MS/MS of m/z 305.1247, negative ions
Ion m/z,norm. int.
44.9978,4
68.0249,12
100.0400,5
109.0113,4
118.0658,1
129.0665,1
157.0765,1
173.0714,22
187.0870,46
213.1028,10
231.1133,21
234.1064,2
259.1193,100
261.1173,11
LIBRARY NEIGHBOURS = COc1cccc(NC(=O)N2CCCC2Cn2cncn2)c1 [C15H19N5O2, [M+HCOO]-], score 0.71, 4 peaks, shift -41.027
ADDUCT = [M+HCOO]-
FORMULA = C13H16N4O2
FRAGMENTS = 259.1193 C13H15N4O2-; 100.0400 C4H6NO2-; 68.0249 C2H2N3-
RDBE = 8
INSTRUMENT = Orbitrap ID-X
COLLISION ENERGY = NCE 20%
